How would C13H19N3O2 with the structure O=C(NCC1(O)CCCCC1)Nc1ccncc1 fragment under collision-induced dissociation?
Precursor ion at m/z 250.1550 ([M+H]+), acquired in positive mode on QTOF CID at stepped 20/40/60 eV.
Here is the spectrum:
5–30 %	78.034 [C5H4N+]	112.112 [C7H14N+]	130.123 [C7H16NO+]	250.156 [C13H20N3O2+]
> 30 %	95.061 [C5H7N2+]	121.040 [C6H5N2O+]
CCS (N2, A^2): 162.1
